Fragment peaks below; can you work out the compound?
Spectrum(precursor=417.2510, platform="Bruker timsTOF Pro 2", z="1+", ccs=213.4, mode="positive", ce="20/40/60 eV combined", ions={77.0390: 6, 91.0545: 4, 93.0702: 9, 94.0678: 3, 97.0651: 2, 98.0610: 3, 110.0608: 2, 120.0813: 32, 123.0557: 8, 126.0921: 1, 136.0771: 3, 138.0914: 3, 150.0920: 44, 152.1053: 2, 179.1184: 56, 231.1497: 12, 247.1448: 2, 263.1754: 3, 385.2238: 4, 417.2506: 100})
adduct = [M+H]+
formula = C22H32N4O4
smiles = COc1c(C)cnc(CN2CCC(OC)(c3nc(C4CCOCC4)no3)CC2)c1C
